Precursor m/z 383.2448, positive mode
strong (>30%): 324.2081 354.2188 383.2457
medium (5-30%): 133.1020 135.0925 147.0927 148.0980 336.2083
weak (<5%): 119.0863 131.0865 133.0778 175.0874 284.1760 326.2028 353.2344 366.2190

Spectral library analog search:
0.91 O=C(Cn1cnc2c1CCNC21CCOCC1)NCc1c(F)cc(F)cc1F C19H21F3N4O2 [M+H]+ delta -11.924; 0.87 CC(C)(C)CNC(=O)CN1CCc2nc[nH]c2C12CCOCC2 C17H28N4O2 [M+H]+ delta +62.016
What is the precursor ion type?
[M+H]+
Possible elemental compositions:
C22H30N4O2 (+1.7 ppm), C12H28F2N10O2 (+2.7 ppm), C19H34ClF3N2 (+3.3 ppm), C14H35ClN8S (-4.9 ppm); 42 CHNOPSFCl formulas within 10 ppm
Which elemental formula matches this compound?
C22H30N4O2
Identify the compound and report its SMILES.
C(CNC(=O)Cn1cnc2c1CCNC21CCOCC1)c1c(C)cccc1C
Instrument:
Bruker timsTOF Pro 2
Which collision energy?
20/40/60 eV combined
CCS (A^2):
192.8
